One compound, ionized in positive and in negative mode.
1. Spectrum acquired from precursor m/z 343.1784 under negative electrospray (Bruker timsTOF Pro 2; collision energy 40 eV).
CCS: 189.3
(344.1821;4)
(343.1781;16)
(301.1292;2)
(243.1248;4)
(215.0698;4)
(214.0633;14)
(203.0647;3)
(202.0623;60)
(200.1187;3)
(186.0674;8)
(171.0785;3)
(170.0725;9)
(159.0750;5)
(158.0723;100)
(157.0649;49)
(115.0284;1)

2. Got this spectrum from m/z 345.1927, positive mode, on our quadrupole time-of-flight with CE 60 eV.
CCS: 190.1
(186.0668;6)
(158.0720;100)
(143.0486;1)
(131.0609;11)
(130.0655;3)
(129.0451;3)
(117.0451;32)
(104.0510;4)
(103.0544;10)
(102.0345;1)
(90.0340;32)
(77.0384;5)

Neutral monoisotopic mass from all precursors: 344.1857 from 343.1784 as [M-H]-, 344.1854 from 345.1927 as [M+H]+.
formula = C18H24N4O3
fragments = from the [M-H]- precursor, 214.0633 C11H8N3O2-; 202.0623 C10H8N3O2-; 186.0674 C10H8N3O-; 170.0725 C10H8N3-; 158.0723 C9H8N3-
smiles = Cc1nc(-c2cccc(C(=O)OCC(=O)N(C(C)C)C(C)C)c2)n[nH]1
